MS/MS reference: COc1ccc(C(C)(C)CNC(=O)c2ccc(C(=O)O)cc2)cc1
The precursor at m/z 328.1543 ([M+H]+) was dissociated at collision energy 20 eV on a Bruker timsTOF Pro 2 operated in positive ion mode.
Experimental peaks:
328.1548 7
220.0975 47
166.0504 33
163.1127 100
149.0238 49
121.0652 19
